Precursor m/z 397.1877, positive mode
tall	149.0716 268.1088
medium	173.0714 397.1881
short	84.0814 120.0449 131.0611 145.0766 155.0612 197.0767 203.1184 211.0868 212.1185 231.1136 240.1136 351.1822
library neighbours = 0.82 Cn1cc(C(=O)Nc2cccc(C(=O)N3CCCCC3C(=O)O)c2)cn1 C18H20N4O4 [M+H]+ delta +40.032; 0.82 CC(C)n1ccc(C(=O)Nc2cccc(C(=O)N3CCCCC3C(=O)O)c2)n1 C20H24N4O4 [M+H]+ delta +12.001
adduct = [M+H]+
neutral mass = 396.1798
candidate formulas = C21H24N4O4 (+1.7 ppm), C21H24F4N2O (-5.2 ppm), C14H21FN10O3 (+5.6 ppm), C26H24N2O2 (-8.5 ppm); 100 CHNOPSFCl formulas within 10 ppm
formula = C21H24N4O4
precursor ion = C21H25N4O4+
smiles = Cn1nc(C(=O)Nc2cccc(C(=O)N3CCCCC3C(=O)O)c2)cc1C1CC1
instrument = Bruker timsTOF Pro 2
collision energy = 20/40/60 eV combined
ccs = 205.3
